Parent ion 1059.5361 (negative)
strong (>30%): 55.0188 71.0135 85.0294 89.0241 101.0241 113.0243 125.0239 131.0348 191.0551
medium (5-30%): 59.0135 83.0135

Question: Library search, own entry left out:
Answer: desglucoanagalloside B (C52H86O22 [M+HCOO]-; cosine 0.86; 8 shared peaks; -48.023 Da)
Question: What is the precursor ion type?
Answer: [M-H]-
Question: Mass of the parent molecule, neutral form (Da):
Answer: 1060.5454
Question: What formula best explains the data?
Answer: C52H84O22
Question: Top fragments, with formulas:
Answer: 113.0243 C5H5O3-, 101.0241 C4H5O3-, 89.0241 C3H5O3-, 85.0294 C4H5O2-, 71.0135 C3H3O2-
Question: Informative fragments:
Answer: 113.0243 = hexuronic-acid or hexose ring fragment, 59.0135 = acetate or sugar cross-ring ion
Question: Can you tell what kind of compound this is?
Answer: Prenol lipids / Terpene glycosides
Question: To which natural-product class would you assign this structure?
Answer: Terpenoids; Triterpenoids; Oleanane triterpenoids
Question: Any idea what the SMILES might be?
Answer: C1(O)COC(OC2C(OCC3OC(OC4CCC5(C)C(CCC6(C)C5CC=C5C7CC(C)(C)CCC7(C(=O)O)C(O)CC56C)C4(C)C)C(OC4OC(CO)C(O)C(O)C4O)C(O)C3O)OCC(O)C2O)C(O)C1O
Question: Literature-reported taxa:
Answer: Pithecellobium dulce, Albizia inundata
Question: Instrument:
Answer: Orbitrap ID-X, MSn scans merged into one pseudo-MS2
Question: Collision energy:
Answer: NCE 20/40/45/60 merged
